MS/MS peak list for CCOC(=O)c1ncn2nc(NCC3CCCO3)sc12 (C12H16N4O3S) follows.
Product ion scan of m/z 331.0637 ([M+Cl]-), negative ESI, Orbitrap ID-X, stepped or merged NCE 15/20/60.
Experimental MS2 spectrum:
57.9751|0.02  70.9830|0.02  97.9939|0.08  124.9810|0.03  125.0714|0.03  125.9887|0.42  170.0150|0.13  295.0872|1.00
